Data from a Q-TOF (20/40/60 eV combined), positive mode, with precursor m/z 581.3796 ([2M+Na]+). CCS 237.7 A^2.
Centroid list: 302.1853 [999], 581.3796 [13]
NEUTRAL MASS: 279.1947
FORMULA: C15H25N3O2
PRECURSOR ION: C30H50N6NaO4+
